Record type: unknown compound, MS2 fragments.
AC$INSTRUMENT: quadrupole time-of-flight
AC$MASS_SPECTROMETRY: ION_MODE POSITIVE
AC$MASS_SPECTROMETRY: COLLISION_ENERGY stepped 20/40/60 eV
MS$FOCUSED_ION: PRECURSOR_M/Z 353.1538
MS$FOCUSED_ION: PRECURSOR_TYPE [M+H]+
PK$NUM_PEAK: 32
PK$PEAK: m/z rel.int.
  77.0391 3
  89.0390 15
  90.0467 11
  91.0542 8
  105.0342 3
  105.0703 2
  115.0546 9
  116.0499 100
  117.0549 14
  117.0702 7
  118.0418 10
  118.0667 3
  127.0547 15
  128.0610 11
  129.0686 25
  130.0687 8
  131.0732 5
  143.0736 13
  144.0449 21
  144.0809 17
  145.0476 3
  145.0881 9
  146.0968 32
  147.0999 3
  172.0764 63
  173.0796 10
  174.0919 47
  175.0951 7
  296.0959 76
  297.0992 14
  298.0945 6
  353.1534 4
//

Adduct [M+H]+ -> M = 353.1538 - 1.0073 = 352.1465 Da
Exam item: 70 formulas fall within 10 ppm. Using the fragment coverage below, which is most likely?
C18H20N6S -1.4 ppm, 90%
C15H18F2N6O2 +1.7 ppm, 95%
C17H24N2O4S +2.4 ppm, 95%
Tie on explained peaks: C17H24N2O4S vs C15H18F2N6O2. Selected C17H24N2O4S at +2.4 ppm, RDBE 7.
Fragments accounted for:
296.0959 C14H18NO4S+, loss of C3H7N
174.0919 C11H12NO+, loss of C6H13NO3S
172.0764 C11H10NO+, loss of C6H15NO3S
146.0968 C10H12N+, loss of C7H13NO4S
116.0499 C8H6N+, loss of C9H19NO4S
Annotated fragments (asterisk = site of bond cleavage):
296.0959 *C(=O)c1ccc(CN(C2CC2)S(=O)(=O)CCOC)cc1
174.0919 *Cc1ccc(C(=O)NC2CC2)cc1
172.0764 *Cc1ccc(C(=O)NC2CC2)cc1
146.0968 *c1ccc(CN(*)C2CC2)cc1
Confirmed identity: N-cyclopropyl-4-[(N-cyclopropyl-2-methoxyethanesulfonamido)methyl]benzamide, C17H24N2O4S, COCCS(=O)(=O)N(Cc1ccc(C(=O)NC2CC2)cc1)C1CC1
